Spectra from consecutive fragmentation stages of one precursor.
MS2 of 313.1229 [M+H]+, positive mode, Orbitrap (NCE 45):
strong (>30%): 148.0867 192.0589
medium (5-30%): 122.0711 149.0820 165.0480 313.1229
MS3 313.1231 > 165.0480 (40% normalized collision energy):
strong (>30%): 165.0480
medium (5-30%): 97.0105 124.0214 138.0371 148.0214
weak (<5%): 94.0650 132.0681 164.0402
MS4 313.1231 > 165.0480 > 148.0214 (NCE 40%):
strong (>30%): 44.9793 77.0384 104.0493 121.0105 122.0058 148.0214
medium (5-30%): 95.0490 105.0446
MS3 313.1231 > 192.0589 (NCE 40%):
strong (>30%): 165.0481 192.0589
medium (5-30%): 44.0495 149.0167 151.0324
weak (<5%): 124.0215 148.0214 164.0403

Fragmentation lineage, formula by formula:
C15H17N6S+ -(C6H7N3)-> C9H10N3S+
Formula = C15H16N6S
Smiles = Cc1csc2c(N3CCN(c4ncccn4)CC3)ncnc12
